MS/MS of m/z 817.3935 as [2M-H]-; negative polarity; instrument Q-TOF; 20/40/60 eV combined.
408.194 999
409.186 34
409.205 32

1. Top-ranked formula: C23H27N3O4
2. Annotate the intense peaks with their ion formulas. 408.194 C23H26N3O4-
3. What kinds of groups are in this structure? amide; methoxy; benzene ring; pyridine; piperidine
4. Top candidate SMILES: COc1cc(OC)cc(-c2cccc(NC(=O)C3CCCN(C(=O)C4CC4)C3)n2)c1
